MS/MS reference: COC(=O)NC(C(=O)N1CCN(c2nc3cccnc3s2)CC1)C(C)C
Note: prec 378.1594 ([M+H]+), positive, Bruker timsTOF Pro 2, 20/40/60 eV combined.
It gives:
ABUNDANT (>30%) | 221.0866 [C10H13N4S+], 130.0873 [C6H12NO2+], 378.1610 [C17H24N5O3S+]
LESS ABUNDANT (5-30%) | 98.0609 [C5H8NO+], 178.0434 [C8H8N3S+], 223.0790
LOW ABUNDANCE (<5%) | 151.0319, 164.0302, 86.0964 [C5H12N+], 346.1337 [C16H20N5O2S+], 87.0809 [C5H11O+]
Collision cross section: 188.7
